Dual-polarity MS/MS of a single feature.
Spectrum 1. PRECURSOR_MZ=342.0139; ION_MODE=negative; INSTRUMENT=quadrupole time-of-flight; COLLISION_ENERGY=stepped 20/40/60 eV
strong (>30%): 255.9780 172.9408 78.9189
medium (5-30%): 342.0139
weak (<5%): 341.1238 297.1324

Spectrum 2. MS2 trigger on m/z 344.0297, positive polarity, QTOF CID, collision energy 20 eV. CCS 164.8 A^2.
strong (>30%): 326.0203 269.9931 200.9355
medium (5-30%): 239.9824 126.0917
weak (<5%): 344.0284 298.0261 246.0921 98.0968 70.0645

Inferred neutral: 343.0212 from 342.0139 as [M-H]-, 343.0224 from 344.0297 as [M+H]+
formula: C14H15BrFNO3
fragments: from the [M+H]+ precursor, 326.0203 C14H14BrFNO2+; 269.9931 C11H10BrFNO+; 239.9824 C10H8BrFN+; 200.9355 C7H3BrFO+; 126.0917 C7H12NO+
smiles: CC(CN(C(=O)c1cc(Br)ccc1F)C1CC1)C(=O)O
